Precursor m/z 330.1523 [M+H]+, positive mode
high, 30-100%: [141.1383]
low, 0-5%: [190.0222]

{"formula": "C14H18F3N5O", "precursor_ion": "C14H19F3N5O+", "fragments": "141.1383 C8H17N2+", "name": "4-cyclobutyl-N-[6-(trifluoromethyl)pyrimidin-4-yl]piperazine-1-carboxamide", "smiles": "O=C(Nc1cc(C(F)(F)F)ncn1)N1CCN(C2CCC2)CC1", "instrument": "Orbitrap ID-X", "collision_energy": "NCE 20%"}
